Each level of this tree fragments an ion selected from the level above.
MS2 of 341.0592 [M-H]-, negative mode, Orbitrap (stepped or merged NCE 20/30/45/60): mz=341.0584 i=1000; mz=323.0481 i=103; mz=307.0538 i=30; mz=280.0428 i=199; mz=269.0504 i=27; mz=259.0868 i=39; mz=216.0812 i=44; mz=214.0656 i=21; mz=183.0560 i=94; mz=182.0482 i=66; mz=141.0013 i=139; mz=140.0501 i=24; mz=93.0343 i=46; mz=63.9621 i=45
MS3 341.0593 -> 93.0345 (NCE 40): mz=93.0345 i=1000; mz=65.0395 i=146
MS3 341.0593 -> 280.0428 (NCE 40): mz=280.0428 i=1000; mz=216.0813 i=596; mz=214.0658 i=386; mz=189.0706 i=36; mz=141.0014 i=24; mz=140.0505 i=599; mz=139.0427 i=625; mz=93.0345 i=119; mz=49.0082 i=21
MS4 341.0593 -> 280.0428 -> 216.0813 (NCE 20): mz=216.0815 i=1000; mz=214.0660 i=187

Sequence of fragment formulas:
C17H13N2O4S- -(CH3NO2)-> C16H10NO2S-
FORMULA: C17H14N2O4S
NAME: oxamflatin
SMILES: O=C(C=CC#Cc1cccc(NS(=O)(=O)c2ccccc2)c1)NO
